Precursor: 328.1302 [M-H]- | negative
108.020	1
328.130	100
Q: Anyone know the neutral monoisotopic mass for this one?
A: 329.1376
Q: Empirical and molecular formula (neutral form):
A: C17H19N3O4
Q: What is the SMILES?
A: O1CCC(n2cc(NC(=O)c3ccc(C(=O)OC)cc3)cn2)CC1
Q: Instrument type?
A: Orbitrap ID-X
Q: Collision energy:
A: 20% (normalized)
